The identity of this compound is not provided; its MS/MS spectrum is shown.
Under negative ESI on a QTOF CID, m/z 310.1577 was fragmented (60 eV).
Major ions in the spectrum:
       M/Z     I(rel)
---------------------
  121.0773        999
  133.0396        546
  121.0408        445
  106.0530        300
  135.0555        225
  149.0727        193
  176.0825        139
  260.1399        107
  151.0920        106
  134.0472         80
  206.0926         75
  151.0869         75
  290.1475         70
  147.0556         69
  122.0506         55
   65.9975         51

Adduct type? [M-H]-. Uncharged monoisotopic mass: 311.1645. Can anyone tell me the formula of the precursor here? C15H21FN3O3-. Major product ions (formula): 133.0396 C7H5N2O-, 121.0773 C7H9N2-, 121.0408 C6H5N2O-. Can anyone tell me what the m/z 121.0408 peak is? C6H5N2O-. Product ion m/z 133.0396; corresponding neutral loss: C8H16FNO2. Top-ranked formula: C15H22FN3O3. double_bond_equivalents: 6. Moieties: amide, alcohol, piperidine, pyrazole. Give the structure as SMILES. O=C(c1c[nH]nc1C1CCOCC1)N1CCCC(F)(CO)C1.
